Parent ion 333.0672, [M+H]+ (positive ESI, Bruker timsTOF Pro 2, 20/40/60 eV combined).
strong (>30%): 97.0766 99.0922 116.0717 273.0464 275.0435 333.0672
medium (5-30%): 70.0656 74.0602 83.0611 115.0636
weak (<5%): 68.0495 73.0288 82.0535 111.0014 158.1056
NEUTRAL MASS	332.0598
FORMULA	C13H17ClN2O4S
FRAGMENTS	273.0464 C11H14ClN2O2S+; 116.0717 C5H10NO2+; 115.0636 C5H9NO2+; 99.0922 C5H11N2+; 97.0766 C5H9N2+; 83.0611 C4H7N2+; 74.0602 C3H8NO+; 70.0656 C4H8N+
NEUTRAL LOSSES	C2H4O2 (acetic acid) to 273.0464
SMILES	O=C(O)CCN1CCN(S(=O)(=O)c2ccc(Cl)cc2)CC1
